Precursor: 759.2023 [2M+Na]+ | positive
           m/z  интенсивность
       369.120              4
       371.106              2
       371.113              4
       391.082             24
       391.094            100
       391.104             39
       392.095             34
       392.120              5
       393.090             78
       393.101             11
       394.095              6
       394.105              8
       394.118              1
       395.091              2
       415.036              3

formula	C16H21ClN4O2S
precursor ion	C32H42Cl2N8NaO4S2+
instrument	Bruker timsTOF Pro 2
collision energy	20 eV
ccs	261.4
